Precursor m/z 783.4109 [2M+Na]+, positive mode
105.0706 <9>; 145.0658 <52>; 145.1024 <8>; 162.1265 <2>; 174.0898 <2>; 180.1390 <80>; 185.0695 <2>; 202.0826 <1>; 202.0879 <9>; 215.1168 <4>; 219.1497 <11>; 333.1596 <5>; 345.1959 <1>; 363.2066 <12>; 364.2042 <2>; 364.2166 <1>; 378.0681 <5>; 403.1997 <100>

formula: C23H28N2O3
precursor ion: C46H56N4NaO6+
fragments: 403.1997 C23H28N2NaO3+; 180.1390 C11H18NO+; 145.0658 C10H9O+
groups: amide, alcohol, benzene ring
smiles: Cc1ccc(CC(CO)CNC(=O)CNC(=O)c2ccc3c(c2)CCC3)cc1
name: 2-[(2,3-dihydro-1H-inden-5-yl)formamido]-N-{3-hydroxy-2-[(4-methylphenyl)methyl]propyl}acetamide
instrument: Bruker timsTOF Pro 2
collision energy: 60 eV
ccs: 284.5
